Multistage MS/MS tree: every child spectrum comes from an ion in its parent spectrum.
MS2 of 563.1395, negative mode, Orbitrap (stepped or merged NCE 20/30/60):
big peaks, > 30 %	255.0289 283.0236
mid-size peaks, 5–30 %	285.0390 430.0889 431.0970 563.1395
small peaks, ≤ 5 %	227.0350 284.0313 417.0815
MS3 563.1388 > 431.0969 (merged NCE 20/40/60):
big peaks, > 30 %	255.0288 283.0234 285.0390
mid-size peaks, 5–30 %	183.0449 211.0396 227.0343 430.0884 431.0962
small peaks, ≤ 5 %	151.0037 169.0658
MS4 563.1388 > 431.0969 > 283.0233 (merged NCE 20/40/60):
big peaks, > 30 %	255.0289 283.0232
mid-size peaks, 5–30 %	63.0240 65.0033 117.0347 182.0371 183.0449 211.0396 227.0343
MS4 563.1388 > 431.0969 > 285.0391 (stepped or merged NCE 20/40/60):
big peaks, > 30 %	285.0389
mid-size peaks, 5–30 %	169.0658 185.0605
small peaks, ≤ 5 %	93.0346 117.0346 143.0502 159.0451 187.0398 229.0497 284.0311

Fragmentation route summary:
C26H27O14- -(C5H8O4)-> C21H19O10- -(C6H12O4)-> C15H7O6-
C26H27O14- -(C5H8O4)-> C21H19O10- -(C6H10O4)-> C15H9O6-
Adduct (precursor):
[M-H]-
Which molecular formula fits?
C26H28O14
What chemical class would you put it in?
Flavonoids / Flavonoid glycosides
Molecule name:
Kaenpferol 3-xyloside 7-rhamnoside
Resolved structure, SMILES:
CC1OC(Oc2cc(O)c3c(=O)c(OC4OCC(O)C(O)C4O)c(-c4ccc(O)cc4)oc3c2)C(O)C(O)C1O
Where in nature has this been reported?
Vicia faba, Lotus tenuis and 2 more
